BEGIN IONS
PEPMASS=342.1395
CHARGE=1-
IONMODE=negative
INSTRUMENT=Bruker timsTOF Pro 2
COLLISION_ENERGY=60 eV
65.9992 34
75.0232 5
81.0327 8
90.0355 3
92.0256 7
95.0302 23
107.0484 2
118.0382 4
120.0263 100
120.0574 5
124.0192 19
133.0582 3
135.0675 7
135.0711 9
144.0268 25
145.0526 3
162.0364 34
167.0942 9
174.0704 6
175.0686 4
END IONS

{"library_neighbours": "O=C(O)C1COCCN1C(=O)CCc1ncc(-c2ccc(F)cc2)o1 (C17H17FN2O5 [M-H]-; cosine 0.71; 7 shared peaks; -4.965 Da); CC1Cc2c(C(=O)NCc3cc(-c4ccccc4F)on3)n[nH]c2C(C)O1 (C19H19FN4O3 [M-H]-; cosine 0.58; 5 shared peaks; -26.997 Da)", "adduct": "[M-H]-", "formula": "C17H18FN5O2", "fragments": "162.0364 C9H5FNO-, 144.0268 C9H3FN-, 95.0302 C6H4F-", "groups": "methoxy, tertiary amine, benzene ring, pyrrolidine, aryl fluoride", "smiles": "c1[nH]nnc1C1CN(Cc2ncc(-c3cccc(F)c3)o2)CC1OC", "name": "4-[(3S,4S)-1-{[5-(3-fluorophenyl)-1,3-oxazol-2-yl]methyl}-4-methoxypyrrolidin-3-yl]-1H-1,2,3-triazole"}
